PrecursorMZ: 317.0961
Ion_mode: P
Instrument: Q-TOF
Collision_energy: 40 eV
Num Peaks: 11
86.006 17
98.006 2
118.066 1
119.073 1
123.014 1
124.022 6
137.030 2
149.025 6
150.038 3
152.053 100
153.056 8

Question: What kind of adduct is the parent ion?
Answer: [M+H]+
Question: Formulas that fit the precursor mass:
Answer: C11H19F2O6P (+0.3 ppm), C16H16N2O3S (+2.1 ppm), C9H19ClFN4O3P (+6.6 ppm); 64 CHNOPSFCl formulas within 10 ppm
Question: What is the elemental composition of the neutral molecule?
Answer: C16H16N2O3S
Question: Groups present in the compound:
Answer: carboxylic acid, amide, benzene ring, thiazole
Question: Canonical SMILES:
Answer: O=C(O)c1ccc(C(=O)NC2(c3nccs3)CCCC2)cc1
